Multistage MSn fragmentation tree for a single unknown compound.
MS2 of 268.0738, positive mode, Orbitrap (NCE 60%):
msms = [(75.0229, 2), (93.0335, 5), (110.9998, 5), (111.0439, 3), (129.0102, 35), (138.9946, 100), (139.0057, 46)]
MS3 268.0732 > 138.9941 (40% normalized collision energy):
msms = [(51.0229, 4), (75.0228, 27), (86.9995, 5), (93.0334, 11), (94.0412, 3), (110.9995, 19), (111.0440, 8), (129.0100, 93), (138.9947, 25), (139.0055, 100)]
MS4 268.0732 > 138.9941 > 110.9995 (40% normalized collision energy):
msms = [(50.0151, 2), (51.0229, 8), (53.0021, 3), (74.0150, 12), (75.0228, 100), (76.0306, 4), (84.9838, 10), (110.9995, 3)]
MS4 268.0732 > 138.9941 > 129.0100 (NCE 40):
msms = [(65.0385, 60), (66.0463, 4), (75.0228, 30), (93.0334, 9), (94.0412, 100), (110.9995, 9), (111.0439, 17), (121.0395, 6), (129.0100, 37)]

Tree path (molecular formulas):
C13H15ClNO3+ -(C6H11NO2)-> C7H4ClO+ -(CO)-> C6H4Cl+
Question: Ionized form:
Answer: [M+H]+
Question: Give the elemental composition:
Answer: C13H14ClNO3
Question: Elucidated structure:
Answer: c1cc(C(=O)N2CCC(C(=O)O)CC2)ccc1Cl
